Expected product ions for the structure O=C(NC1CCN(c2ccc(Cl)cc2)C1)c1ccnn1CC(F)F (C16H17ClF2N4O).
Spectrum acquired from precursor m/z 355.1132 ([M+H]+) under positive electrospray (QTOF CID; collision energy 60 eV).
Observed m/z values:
> 30 %	159.0371, 139.0309 [C8H8Cl+], 138.0110 [C7H5ClN+], 111.0001 [C6H4Cl+]
5–30 %	180.0579 [C10H11ClN+], 178.0426, 144.0811 [C10H10N+], 143.0735, 140.0276, 130.0656 [C9H8N+], 119.0246 [C6H3N2O+], 117.0580, 112.0201, 111.0364, 84.0255
≤ 5 %	164.0265 [C9H7ClN+], 125.0162, 105.0574, 104.0500 [C7H6N+], 75.0239
Collision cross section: 179.5
